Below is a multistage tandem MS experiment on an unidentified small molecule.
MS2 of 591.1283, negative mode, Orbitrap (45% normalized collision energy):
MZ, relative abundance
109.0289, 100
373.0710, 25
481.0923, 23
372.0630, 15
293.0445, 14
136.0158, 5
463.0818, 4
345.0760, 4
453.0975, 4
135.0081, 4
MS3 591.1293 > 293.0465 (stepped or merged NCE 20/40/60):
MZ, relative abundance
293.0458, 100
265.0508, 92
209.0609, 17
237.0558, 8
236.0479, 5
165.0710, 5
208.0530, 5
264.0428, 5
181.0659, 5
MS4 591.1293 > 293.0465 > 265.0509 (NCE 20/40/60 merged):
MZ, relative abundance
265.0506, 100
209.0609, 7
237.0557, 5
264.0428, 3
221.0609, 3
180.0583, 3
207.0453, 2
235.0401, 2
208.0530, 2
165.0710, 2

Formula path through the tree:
C34H23O10- -(C17H14O5)-> C17H9O5- -(CO)-> C16H9O4-
- What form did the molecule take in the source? [M-H]-
- From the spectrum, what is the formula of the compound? C34H24O10
- Propose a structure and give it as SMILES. CC12CC(c3ccc(O)cc3O1)C13OC1(c1ccc(O)cc1O)Oc1cc(-c4cc5ccc(O)cc5o4)cc(O)c1C3C2=O
- Can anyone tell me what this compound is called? Mulberrofuran q
- Producer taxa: Morus alba, Morus mongolica
